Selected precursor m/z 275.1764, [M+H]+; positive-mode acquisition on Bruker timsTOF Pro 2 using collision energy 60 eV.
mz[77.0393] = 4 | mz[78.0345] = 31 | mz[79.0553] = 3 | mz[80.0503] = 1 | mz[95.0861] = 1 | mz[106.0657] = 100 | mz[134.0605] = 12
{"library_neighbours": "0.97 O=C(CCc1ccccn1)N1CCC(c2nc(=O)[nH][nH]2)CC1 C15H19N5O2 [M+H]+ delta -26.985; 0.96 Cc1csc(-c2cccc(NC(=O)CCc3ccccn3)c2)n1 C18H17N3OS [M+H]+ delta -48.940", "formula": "C16H22N2O2", "precursor_ion": "C16H23N2O2+", "smiles": "O=C(CCc1ccccn1)NCC12CCCC1OCC2"}
